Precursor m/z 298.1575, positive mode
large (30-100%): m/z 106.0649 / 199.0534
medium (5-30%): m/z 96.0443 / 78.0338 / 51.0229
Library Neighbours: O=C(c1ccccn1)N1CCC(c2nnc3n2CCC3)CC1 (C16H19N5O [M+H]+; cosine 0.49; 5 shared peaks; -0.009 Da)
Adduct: [M+H]+
Formula: C14H23N3O2S
Smiles: CC1CCN(S(=O)(=O)N(C)C(C)c2ccccn2)CC1
Instrument: Orbitrap ID-X, MSn scans merged into one pseudo-MS2
Collision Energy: merged NCE 15/20/40/60
